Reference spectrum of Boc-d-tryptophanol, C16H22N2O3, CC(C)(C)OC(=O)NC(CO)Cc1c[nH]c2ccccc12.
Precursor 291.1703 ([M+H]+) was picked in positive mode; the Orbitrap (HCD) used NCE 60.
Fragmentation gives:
60.044	61	C2H6NO+
130.065	999	C9H8N+
132.080	67	C9H10N+
144.080	27	C10H10N+
156.080	24	C11H10N+
